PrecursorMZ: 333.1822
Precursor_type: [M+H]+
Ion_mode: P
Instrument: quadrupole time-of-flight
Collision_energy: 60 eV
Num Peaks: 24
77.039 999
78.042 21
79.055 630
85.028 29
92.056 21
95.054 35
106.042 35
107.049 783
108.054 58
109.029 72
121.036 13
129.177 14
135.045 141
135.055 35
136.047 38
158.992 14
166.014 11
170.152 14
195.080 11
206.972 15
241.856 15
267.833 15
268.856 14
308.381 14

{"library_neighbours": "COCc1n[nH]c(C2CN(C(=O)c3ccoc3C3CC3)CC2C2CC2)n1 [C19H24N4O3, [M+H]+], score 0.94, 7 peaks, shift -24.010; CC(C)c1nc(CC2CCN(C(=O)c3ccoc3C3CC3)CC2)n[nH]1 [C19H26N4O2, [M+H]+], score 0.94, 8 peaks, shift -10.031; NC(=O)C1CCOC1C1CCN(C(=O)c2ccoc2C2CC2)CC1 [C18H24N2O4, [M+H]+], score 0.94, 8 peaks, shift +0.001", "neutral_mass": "332.1736", "formula": "C18H24N2O4", "smiles": "NC(=O)C1CCC(C2CCN(C(=O)c3ccoc3C3CC3)CC2)O1"}
